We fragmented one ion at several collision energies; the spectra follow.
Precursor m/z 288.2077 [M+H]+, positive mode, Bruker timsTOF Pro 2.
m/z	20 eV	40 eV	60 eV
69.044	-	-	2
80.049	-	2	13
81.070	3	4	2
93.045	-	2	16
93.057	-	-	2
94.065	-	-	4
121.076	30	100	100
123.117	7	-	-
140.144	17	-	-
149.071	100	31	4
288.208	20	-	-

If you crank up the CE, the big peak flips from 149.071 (C8H9N2O+) to 121.076 (C7H9N2+).
Assign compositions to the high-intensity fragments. 149.071 C8H9N2O+; 140.144 C9H18N+; 121.076 C7H9N2+; 93.045 C5H5N2+; 80.049 C5H6N+. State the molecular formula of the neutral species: C17H25N3O. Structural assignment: Cc1nccc(CCC(=O)N2CC3(CCC3)C2C(C)C)n1.
